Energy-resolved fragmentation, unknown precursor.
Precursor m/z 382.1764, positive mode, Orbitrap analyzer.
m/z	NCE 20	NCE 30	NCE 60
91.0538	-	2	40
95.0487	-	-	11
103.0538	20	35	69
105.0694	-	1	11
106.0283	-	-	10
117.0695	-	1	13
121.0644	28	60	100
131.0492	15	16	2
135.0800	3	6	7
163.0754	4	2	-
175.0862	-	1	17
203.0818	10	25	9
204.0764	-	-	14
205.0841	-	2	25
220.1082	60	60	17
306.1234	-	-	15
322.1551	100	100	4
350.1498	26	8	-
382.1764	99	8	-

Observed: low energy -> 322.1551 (C19H20N3O2+) base peak; high energy -> 121.0644 (C8H9O+) base peak.
Q: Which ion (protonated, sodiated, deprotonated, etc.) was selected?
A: [M+H]+
Q: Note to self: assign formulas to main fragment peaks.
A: 350.1498 C20H20N3O3+; 322.1551 C19H20N3O2+; 306.1234 C18H16N3O2+; 220.1082 C11H14N3O2+; 205.0841 C10H11N3O2+; 204.0764 C10H10N3O2+; 203.0818 C11H11N2O2+; 175.0862 C10H11N2O+
Q: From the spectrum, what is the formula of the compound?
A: C21H23N3O4
Q: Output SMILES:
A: COC(=O)C(Cc1ccccc1)NC(=O)c1cc(C(C)C)nc2onc(C)c12
Q: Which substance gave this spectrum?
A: EiM08-20111
